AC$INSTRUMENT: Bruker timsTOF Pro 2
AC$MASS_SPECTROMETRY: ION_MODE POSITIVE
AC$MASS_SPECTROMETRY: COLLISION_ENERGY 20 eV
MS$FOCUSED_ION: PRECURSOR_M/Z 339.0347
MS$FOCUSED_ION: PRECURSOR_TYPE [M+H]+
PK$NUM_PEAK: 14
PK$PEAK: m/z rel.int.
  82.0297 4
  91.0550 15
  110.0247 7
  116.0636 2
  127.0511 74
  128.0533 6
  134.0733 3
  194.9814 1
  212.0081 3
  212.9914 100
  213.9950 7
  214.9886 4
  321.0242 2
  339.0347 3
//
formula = C14H15BrN2O3
groups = amide, alcohol, benzene ring, aryl bromide
smiles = Cc1nocc1C(=O)NC(C)(CO)c1cccc(Br)c1
